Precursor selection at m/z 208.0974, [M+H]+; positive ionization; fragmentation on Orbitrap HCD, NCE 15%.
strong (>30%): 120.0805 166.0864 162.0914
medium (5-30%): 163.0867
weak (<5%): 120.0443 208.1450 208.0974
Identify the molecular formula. C11H13NO3. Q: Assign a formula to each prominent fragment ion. 166.0864 C9H12NO2+, 162.0914 C10H12NO+, 120.0805 C8H10N+. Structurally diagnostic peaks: 120.0805 = phenylalanine immonium. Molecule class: Carboxylic acids and derivatives / Amino acids, peptides, and analogues. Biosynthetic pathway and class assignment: Amino acids and Peptides / Small peptides / Dipeptides. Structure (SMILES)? OC(=O)C(Cc1ccccc1)NC(C)=O. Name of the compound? N-Acetyl-L-phenylalanine. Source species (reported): Caenorhabditis elegans.
